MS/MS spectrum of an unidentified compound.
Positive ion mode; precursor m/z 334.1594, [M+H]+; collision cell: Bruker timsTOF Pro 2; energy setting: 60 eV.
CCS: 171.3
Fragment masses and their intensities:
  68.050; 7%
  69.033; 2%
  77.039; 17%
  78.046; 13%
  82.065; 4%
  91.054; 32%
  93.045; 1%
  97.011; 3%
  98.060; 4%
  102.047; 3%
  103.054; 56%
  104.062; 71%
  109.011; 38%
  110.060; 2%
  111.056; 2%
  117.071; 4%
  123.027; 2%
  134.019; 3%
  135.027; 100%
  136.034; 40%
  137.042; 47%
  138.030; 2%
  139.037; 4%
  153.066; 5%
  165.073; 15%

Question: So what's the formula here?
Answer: C17H23N3O2S
Question: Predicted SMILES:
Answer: CCSc1ccc(C(C)NC(=O)NCc2c(C)noc2C)cc1
